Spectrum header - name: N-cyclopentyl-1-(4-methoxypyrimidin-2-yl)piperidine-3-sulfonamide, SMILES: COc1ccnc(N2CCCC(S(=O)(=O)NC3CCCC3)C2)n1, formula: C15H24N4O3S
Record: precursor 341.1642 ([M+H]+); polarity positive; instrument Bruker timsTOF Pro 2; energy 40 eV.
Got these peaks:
Mass = 109.040, 123.092, 138.067, 150.068, 164.083, 192.114
RA = 6, 2, 19, 3, 36, 100
ann = C5H5N2O+, -, C6H8N3O+, C7H8N3O+, C8H10N3O+, C10H14N3O+
